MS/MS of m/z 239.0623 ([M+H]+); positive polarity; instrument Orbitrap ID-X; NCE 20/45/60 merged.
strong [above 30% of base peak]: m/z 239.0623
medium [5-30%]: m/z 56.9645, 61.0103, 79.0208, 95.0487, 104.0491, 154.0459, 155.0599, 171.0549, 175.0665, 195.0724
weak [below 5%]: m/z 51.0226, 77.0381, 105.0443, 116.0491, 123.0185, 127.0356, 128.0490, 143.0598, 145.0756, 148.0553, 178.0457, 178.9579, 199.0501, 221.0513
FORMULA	C11H8F2N2O2
SMILES	FC(F)c1c(C(=O)O)cnn1-c1ccccc1
